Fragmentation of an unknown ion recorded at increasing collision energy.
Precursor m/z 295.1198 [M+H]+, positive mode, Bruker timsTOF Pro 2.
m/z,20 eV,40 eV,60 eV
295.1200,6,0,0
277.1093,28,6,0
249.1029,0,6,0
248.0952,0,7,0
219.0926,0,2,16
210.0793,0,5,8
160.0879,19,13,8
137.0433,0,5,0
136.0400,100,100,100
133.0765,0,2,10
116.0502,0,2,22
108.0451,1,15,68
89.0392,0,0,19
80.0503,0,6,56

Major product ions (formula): 277.1093 C16H13N4O+, 160.0879 C9H10N3+, 136.0400 C7H6NO2+, 108.0451 C6H6NO+, 80.0503 C5H6N+. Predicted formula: C16H14N4O2. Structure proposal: Cc1ccc(C(=O)Nc2ccc(-c3cc[nH]n3)cc2)c(=O)[nH]1.
